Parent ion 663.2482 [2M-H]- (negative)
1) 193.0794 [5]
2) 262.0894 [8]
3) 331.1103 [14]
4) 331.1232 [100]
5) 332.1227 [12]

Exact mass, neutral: 332.1285. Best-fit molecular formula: C16H17FN4O3. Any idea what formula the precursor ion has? C32H33F2N8O6-. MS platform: Bruker timsTOF Pro 2. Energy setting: 40 eV. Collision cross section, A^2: 241.4.
